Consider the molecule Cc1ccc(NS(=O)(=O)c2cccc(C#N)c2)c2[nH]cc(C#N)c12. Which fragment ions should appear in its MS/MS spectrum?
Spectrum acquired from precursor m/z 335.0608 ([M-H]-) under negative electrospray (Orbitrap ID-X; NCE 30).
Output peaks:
m/z | 102.035 | 165.997 | 168.057 | 271.098 | 335.060
I(rel) | 20 | 100 | 7 | 23 | 4
ion | C7H4N- | C7H4NO2S- | C10H6N3- | - | C17H11N4O2S-
